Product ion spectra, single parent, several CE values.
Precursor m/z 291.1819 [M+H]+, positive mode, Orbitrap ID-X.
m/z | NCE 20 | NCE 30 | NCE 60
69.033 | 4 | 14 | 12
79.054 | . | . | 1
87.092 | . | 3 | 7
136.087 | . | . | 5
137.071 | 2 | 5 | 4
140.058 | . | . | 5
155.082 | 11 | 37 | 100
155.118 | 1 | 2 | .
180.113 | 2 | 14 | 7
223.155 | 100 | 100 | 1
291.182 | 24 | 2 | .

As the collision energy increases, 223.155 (C11H19N4O+) gives way to 155.082 (C7H11N2O2+) as the dominant ion.
Question: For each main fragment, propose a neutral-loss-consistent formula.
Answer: 223.155 C11H19N4O+; 180.113 C9H14N3O+; 155.082 C7H11N2O2+; 69.033 C4H5O+
Question: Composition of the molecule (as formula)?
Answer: C15H22N4O2
Question: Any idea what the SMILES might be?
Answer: N1(C(=O)c2cc(C(C)C)[nH]n2)CCN(C(=O)C2CC2)CC1
